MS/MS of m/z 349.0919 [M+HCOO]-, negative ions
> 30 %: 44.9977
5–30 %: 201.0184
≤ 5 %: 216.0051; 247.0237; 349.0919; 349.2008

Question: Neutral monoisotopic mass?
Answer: 304.0947
Question: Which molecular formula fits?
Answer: C16H16O6
Question: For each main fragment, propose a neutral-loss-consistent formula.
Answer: 201.0184 C11H5O4-
Question: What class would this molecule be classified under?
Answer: Phenylpropanoids and polyketides > Coumarins and derivatives
Question: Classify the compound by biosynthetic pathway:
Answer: Shikimates and Phenylpropanoids; Coumarins
Question: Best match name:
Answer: Oxypeucedanin
Question: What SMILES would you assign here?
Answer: CC(C)(O)C(O)COc1c2ccoc2cc2oc(=O)ccc12
Question: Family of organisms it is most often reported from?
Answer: Apiaceae
Question: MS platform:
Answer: Orbitrap ID-X
Question: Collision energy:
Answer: stepped or merged NCE 15/20/60
